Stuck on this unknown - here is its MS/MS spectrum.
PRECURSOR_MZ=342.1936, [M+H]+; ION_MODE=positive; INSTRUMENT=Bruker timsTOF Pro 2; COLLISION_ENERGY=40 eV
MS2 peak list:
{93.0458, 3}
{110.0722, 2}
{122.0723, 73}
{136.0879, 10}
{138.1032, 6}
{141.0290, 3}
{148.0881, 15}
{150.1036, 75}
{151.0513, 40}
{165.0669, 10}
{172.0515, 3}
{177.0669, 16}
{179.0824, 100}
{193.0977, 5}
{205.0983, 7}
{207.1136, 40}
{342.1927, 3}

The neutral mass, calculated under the [M+H]+ assumption, is 342.1936 - 1.0073 = 341.1863 Da.
A 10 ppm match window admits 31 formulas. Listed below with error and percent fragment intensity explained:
C15H24FN5O3 0.0 ppm, 100%
C16H28N3O3P -1.5 ppm, 100%
C18H23N5O2 +3.4 ppm, 100%
Equal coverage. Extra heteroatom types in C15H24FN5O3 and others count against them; C18H23N5O2 stands (+3.4 ppm, RDBE 10).
The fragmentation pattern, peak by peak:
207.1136 C11H15N2O2+, loss of C7H9N3
179.0824 C9H11N2O2+, loss of C9H13N3
177.0669 C9H9N2O2+, loss of C9H15N3
151.0513 C7H7N2O2+, loss of C11H17N3
150.1036 C8H12N3+, loss of C10H12N2O2
148.0881 C8H10N3+, loss of C10H14N2O2
122.0723 C6H8N3+, loss of C12H16N2O2
The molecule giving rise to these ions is C1CCN(c2nccc(C)n2)CCN1c1ccc(C(=O)OCC)cn1 (C18H23N5O2).
